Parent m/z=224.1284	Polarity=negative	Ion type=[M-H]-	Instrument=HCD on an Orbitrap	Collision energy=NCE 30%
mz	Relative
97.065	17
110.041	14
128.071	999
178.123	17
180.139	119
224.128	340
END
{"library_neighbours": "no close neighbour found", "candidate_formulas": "C7H20ClN5O (+0.2 ppm), C6H20N5O2P (+1.0 ppm), C10H21F2NS (-2.7 ppm), C12H19NO3 (-3.6 ppm)", "formula": "C12H19NO3", "fragments": "180.139 C11H18NO-, 128.071 C6H10NO2-", "groups": "carboxylic acid; amide; piperidine", "smiles": "O=C(C1CCCC1)N1CCCCC1C(=O)O"}
